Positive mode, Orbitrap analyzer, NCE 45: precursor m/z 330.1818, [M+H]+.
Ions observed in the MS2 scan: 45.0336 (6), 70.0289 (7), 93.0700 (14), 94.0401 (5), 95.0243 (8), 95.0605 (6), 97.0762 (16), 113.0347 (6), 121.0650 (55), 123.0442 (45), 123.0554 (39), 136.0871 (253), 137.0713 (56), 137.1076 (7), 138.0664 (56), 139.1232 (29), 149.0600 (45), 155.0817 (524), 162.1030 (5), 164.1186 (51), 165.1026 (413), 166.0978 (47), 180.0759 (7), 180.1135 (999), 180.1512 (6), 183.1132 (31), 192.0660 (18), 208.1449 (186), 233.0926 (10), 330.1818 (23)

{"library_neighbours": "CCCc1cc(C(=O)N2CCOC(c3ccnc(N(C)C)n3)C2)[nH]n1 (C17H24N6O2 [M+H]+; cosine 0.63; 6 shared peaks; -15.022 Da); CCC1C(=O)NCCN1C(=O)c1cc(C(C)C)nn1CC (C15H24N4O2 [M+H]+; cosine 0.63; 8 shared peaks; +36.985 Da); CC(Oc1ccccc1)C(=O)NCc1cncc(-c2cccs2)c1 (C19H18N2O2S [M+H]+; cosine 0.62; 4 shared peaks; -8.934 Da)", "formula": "C18H23N3O3", "rdbe": "9", "smiles": "CCn1nc(C(C)C)cc1C(=O)N1CCOc2cc(O)ccc2C1"}
